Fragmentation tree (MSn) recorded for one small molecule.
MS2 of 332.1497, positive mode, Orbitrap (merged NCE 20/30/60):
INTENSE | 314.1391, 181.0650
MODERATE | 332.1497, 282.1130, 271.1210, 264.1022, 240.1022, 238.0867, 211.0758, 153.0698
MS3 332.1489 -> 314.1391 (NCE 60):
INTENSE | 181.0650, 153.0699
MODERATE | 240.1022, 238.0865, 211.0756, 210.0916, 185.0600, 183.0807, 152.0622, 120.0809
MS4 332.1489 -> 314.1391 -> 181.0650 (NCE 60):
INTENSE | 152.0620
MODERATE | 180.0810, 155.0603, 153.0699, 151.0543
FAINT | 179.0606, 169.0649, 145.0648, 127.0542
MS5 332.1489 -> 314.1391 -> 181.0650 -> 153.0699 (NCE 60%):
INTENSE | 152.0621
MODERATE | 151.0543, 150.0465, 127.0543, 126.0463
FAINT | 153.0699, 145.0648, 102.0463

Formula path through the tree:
C18H22NO5+ -(H2O)-> C18H20NO4+ -(C5H11NO3)-> C13H9O+ -(CO)-> C12H9+
adduct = [M+H]+
formula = C18H21NO5
class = Amaryllidaceae alkaloids / Tazettine-type amaryllidaceae alkaloids
np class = Alkaloids > Tyrosine alkaloids > Amarylidaceae alkaloids
smiles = COC1C=CC23c4cc5c(cc4COC2(O)CN(C)C3C1)OCO5
name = Tazettine
main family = Amaryllidaceae
